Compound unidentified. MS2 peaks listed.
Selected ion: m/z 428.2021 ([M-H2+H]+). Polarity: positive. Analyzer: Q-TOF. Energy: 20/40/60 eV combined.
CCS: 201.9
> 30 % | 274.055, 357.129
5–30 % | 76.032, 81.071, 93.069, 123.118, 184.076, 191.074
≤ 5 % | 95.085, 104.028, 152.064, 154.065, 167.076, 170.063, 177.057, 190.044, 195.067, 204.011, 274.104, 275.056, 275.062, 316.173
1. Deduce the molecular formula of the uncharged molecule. C23H31N3O3S
2. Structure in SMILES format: Cc1cccc(NS(=O)(=O)c2cccc(C(=O)NC3CC(C)(C)NC(C)(C)C3)c2)c1
3. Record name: 3-[(3-methylphenyl)sulfamoyl]-N-(2,2,6,6-tetramethylpiperidin-4-yl)benzamide
